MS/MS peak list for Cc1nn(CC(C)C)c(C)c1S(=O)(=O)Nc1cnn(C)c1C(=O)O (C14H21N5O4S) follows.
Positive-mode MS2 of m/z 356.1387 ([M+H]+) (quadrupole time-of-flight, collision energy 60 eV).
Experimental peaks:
<peaks>
94.0659;0.07
95.0614;0.51
96.0689;0.86
97.0769;0.37
109.0769;1.00
123.0437;0.23
123.0571;0.08
124.0509;0.14
127.0331;0.07
137.1084;0.19
141.0521;0.09
143.0284;0.21
144.0362;0.53
152.1318;0.51
159.0234;0.14
161.0389;0.25
</peaks>
